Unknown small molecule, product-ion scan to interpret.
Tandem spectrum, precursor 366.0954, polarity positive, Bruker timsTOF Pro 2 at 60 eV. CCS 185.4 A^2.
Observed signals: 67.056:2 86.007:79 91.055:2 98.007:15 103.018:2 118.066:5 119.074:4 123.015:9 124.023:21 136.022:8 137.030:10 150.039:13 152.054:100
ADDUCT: [M+H]+
FORMULA: C16H19N3O3S2
NAME: N-methyl-4-{[1-(1,3-thiazol-2-yl)cyclopentyl]sulfamoyl}benzamide
SMILES: O=S(=O)(NC1(c2nccs2)CCCC1)c1ccc(C(=O)NC)cc1
